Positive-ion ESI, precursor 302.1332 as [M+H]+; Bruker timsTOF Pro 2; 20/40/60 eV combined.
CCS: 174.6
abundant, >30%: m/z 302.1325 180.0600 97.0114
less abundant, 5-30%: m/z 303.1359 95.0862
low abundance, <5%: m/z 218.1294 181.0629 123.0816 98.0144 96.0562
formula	C16H19N3OS
groups	amide; thiophene; pyrazole
smiles	O=C(Nc1ccnn1Cc1ccsc1)C1CC2CCC1C2
